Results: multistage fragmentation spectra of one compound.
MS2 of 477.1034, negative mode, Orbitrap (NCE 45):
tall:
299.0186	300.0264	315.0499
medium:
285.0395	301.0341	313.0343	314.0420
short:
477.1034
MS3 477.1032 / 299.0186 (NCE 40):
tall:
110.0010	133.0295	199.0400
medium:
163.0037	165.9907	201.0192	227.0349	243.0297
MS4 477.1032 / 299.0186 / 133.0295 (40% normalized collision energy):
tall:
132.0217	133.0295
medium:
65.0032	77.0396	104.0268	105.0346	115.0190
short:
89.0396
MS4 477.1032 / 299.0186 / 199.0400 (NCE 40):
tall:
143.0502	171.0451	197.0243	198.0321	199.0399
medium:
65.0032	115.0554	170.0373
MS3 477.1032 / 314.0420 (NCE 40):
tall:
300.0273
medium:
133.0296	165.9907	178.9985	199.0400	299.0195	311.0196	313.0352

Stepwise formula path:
C22H21O12-, minus C7H14O5 gives C15H7O7-
C22H21O12-, minus C6H11O5 gives C16H10O7-
- By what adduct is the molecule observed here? [M-H]-
- Chemical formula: C22H22O12
- Which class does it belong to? Phenylpropanoids and polyketides > Flavonoids
- NP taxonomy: Shikimates and Phenylpropanoids / Flavonoids
- Elucidated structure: COc1c(OC2OC(CO)C(O)C(O)C2O)cc2oc(-c3ccc(O)c(O)c3)cc(=O)c2c1O
- Common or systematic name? Nepitrin
